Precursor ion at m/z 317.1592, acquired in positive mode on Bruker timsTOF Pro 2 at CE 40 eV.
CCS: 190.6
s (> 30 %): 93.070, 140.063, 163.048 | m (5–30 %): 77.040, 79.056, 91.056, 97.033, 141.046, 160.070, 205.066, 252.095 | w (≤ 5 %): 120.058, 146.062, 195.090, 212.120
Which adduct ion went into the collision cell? [M+H]+. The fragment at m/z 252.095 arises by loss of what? C2H8FN. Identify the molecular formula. C14H19F3N4O. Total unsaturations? 6. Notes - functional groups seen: amide, primary amine, pyrazole, trifluoromethyl. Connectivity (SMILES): Cn1ncc(C(F)(F)F)c1CNC(=O)C1CC2CC(N)C2C1.
